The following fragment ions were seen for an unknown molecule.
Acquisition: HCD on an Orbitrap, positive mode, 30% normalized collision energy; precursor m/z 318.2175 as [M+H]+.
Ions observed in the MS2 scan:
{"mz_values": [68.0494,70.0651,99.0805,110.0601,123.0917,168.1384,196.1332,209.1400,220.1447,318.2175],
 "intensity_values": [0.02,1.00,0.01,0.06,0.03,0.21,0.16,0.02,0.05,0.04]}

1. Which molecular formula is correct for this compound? C18H27N3O2
2. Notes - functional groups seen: amide, pyridine, pyrrolidine
3. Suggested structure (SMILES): CCc1cccnc1NC(=O)C1CCCN1C(=O)CC(C)(C)C
